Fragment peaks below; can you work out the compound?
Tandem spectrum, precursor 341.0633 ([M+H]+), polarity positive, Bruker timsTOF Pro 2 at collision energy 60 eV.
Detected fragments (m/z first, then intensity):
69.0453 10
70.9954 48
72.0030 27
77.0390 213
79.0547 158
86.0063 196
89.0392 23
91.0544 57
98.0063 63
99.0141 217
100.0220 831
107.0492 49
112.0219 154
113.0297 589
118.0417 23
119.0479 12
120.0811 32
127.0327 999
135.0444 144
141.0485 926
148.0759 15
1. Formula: C14H16N2O4S2
2. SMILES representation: Cc1ncc(CN(C)S(=O)(=O)c2ccc(C(=O)O)c(C)c2)s1
